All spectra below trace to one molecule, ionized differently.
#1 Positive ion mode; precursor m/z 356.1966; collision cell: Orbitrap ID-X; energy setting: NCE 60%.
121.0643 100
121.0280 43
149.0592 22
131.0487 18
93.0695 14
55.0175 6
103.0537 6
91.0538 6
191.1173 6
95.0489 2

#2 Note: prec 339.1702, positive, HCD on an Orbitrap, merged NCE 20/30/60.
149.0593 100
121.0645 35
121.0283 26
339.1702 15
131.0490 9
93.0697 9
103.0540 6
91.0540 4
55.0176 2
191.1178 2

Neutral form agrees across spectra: 338.1628 from 356.1966 as [M+NH4]+, 338.1629 from 339.1702 as [M+H]+.
Which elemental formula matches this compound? C20H22N2O3. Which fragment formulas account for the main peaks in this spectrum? from the [M+NH4]+ precursor, 149.0592 C9H9O2+; 131.0487 C9H7O+; 121.0643 C8H9O+; 121.0280 C7H5O2+; 93.0695 C7H9+. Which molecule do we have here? 2-ethoxy-N-[4-methyl-3-(2-oxopyrrolidin-1-yl)phenyl]benzamide. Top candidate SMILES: CCOc1ccccc1C(=O)Nc1ccc(C)c(N2CCCC2=O)c1.
